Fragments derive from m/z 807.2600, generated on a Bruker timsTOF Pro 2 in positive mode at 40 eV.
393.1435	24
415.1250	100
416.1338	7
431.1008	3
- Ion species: [2M+Na]+
- Mass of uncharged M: 392.1348
- What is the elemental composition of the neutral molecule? C20H19F3N2O3
- Write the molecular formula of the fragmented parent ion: C40H38F6N4NaO6+
